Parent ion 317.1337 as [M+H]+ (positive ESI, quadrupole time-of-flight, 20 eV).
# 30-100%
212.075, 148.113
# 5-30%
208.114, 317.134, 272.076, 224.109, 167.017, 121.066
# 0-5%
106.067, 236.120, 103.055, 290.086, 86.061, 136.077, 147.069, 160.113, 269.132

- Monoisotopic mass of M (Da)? 316.1257
- What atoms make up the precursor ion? C14H22FN2O3S+
- The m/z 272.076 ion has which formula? C12H15FNO3S+
- State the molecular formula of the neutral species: C14H21FN2O3S
- Rings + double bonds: 5
- Structural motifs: amide; sulfonamide; benzene ring
- What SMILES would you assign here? CC(NC(=O)C(C)(C)F)c1ccc(S(=O)(=O)N(C)C)cc1
